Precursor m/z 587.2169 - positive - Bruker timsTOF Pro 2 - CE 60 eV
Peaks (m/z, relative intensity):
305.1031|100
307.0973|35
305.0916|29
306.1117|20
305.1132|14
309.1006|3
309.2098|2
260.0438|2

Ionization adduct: [2M+Na]+. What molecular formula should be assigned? C14H19ClN2O2.
